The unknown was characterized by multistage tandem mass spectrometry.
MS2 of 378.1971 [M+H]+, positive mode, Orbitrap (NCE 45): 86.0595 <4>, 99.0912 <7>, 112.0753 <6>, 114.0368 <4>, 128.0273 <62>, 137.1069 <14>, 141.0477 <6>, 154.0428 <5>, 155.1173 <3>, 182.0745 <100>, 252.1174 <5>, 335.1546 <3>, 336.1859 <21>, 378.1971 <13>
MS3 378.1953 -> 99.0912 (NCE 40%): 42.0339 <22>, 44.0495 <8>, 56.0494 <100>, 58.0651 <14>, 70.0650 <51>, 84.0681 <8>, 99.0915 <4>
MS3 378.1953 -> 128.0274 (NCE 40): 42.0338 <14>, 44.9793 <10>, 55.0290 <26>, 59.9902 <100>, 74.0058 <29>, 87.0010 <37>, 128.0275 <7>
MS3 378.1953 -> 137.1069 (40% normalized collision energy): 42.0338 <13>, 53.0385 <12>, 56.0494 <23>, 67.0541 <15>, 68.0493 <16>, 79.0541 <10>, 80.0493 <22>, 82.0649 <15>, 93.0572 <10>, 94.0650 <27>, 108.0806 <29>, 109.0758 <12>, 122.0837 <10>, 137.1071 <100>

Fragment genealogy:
C18H28N5O2S+ -(C13H17N3O2S)-> C5H11N2+
C18H28N5O2S+ -(C14H22N2O2)-> C4H6N3S+
C18H28N5O2S+ -(C10H15N3O2S)-> C8H13N2+
Formula: C18H27N5O2S
Smiles: CC(=O)N1CCN(CC#CCOC2CCN(c3nc(C)ns3)CC2)CC1
